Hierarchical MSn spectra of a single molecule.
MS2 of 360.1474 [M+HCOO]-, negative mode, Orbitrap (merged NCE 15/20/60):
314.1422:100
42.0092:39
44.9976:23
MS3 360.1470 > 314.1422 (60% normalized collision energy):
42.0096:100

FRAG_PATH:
C17H19FN5O3- -(CH2O2)-> C16H17FN5O-
Formula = C16H18FN5O
Smiles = c1(-c2ccc(F)cc2)ccc(CNc2nnnn2CCCC)o1
